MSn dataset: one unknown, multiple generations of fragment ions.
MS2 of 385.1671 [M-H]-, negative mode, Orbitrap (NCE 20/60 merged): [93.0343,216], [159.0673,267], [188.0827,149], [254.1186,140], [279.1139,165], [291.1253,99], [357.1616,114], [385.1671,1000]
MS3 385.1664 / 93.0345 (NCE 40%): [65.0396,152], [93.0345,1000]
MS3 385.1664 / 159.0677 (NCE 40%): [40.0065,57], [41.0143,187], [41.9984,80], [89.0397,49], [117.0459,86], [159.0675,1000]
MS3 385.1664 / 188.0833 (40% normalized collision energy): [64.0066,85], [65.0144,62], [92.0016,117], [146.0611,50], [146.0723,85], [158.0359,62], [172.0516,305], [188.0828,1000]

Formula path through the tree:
C23H21N4O2-, minus C17H16N4O gives C6H5O-
C23H21N4O2-, minus C15H14O2 gives C8H7N4-
C23H21N4O2-, minus C13H11NO gives C10H10N3O-
1. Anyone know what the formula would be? C23H22N4O2
2. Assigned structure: CC1(C)CC(=O)C2=C(C1)Nc1nc(-c3ccccc3)nn1C2c1cccc(O)c1
